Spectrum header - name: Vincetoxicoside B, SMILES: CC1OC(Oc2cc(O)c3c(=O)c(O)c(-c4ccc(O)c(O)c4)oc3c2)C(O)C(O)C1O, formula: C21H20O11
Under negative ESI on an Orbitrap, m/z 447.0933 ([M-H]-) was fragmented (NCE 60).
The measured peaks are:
strong (>30%): 151.0038 300.0284 301.0362
medium (5-30%): 107.0139 121.0295 178.9990
weak (<5%): 65.0031 83.0138 164.0115 169.0142 229.0514 255.0300 271.0241 273.0413
